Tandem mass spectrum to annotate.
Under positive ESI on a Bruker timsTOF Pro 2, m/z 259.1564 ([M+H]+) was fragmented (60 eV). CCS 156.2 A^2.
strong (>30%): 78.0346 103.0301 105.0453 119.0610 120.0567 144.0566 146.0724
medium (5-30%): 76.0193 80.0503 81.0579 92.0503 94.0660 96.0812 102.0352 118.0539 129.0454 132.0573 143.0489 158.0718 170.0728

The [M+H]+ assignment implies a neutral mass of 259.1564 - 1.0073 = 258.1491 Da.
The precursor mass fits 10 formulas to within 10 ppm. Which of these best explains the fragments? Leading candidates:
C11H19FN4O2 -0.3 ppm, 24%
C12H23N2O2P -2.3 ppm, 46%
C13H23ClN2O -3.0 ppm, 12%
C14H18N4O +4.1 ppm, 100%
C11H22N4OS -8.9 ppm, 22%
Chosen: C14H18N4O. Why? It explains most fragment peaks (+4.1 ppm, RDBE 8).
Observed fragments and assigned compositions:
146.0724 C8H8N3+, loss of C6H11NO
120.0567 C6H6N3+, loss of C8H13NO
119.0610 C7H7N2+, loss of C7H12N2O
103.0301 C6H3N2+, loss of C8H16N2O
78.0346 C5H4N+, loss of C9H15N3O
Here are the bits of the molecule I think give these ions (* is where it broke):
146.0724 *CCN(*)c1ncccc1C#N
120.0567 *N(*)c1ncccc1C#N
103.0301 *c1ncccc1C#N
78.0346 *c1cccnc1*
Thus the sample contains 2-{6-methyl-octahydro-2H-pyrido[4,3-b][1,4]oxazin-4-yl}pyridine-3-carbonitrile (C14H18N4O), drawn as CN1CCC2OCCN(c3ncccc3C#N)C2C1.
